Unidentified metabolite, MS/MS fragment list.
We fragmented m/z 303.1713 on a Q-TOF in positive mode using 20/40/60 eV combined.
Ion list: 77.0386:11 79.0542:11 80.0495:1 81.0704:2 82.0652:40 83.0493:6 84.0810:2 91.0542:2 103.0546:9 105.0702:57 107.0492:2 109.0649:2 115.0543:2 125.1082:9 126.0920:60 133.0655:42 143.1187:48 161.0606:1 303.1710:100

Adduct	[M+H]+
Formula	C17H22N2O3
Smiles	NC(=O)CC1CCN(C(=O)C2COc3ccccc3C2)CC1
